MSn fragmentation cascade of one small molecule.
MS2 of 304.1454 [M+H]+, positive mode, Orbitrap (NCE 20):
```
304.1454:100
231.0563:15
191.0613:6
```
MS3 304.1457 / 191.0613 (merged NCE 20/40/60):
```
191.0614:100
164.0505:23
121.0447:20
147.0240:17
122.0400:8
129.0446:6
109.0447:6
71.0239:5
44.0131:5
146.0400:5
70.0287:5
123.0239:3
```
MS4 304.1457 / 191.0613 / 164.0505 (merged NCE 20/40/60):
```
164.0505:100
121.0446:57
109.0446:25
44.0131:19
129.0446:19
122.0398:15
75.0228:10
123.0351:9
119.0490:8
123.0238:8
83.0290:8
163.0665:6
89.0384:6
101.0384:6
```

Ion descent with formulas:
C16H19FN3O2+, minus C6H11NO gives C10H8FN2O+, minus CHN gives C9H7FNO+
Q: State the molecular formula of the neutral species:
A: C16H18FN3O2
Q: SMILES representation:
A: CC(C)CNC(=O)Cn1cnc(-c2ccc(F)cc2)cc1=O
